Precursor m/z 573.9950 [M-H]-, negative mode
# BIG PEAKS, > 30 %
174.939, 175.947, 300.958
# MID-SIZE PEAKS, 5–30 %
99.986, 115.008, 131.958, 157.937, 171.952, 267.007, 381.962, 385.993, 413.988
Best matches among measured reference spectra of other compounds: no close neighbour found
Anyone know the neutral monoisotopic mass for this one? 575.0021
Which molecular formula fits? C17H17N7O8S4
How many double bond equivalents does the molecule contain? 13
Can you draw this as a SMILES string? O=C(O)C1=C(CSc2nnnn2C)CSC2N1C(=O)C2(NC(=O)C1SC(=C(C(N)=O)C(=O)O)S1)OC
Name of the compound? cefotetan
MS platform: Orbitrap ID-X
Which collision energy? NCE 20
